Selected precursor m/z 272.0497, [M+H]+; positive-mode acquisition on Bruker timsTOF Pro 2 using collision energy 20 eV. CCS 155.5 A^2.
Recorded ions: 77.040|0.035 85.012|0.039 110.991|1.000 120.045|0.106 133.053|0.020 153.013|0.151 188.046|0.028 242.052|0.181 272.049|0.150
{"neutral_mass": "271.0415", "fragments": "110.991 C5H3OS+, 85.012 C4H5S+, 77.040 C6H5+", "diagnostic_ions": "77.040 = phenyl", "formula": "C13H9N3O2S", "smiles": "O=C(Nc1nonc1-c1ccccc1)c1cccs1", "name": "N-(4-phenyl-1,2,5-oxadiazol-3-yl)thiophene-2-carboxamide"}
